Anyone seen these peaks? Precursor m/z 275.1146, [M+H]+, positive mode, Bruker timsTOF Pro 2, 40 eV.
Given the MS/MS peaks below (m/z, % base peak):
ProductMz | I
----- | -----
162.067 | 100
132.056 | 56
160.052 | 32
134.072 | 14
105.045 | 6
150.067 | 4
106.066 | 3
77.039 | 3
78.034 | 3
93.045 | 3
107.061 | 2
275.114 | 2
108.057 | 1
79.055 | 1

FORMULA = C13H14N4O3
SMILES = Cc1[nH]nc2ncc(C(=O)N3CCC(C(=O)O)C3)cc12
NAME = 1-{3-methyl-2H-pyrazolo[3,4-b]pyridine-5-carbonyl}pyrrolidine-3-carboxylic acid
